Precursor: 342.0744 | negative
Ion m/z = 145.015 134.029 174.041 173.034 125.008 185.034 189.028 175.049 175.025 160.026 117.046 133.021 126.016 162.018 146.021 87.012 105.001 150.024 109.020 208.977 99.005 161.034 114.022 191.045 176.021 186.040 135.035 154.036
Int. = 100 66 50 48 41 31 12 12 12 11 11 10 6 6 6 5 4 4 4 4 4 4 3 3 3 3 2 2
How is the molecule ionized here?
[M-H]-
Which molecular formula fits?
C11H16F3N3O4S
Determine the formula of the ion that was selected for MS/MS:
C11H15F3N3O4S-
Formula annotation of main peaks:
185.034 C8H4F3N2-; 175.049 C7H6F3N2-; 173.034 C7H4F3N2-
Top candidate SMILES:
CN(CCO)S(=O)(=O)c1cnc(NCCO)c(C(F)(F)F)c1
Which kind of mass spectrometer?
Bruker timsTOF Pro 2
CE:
60 eV
CCS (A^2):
170.6
